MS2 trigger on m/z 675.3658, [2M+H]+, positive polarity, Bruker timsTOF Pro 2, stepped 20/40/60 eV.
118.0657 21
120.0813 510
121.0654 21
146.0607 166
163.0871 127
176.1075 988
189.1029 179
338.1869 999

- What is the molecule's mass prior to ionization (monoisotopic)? 337.1790
- Give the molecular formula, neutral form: C20H23N3O2
- Which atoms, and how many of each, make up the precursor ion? C40H47N6O4+
- Interpreted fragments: 338.1869 C20H24N3O2+; 176.1075 C11H14NO+; 120.0813 C8H10N+
- SMILES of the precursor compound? CCC(=O)Nc1ccc(C(C)NC(=O)N2Cc3ccccc3C2)cc1
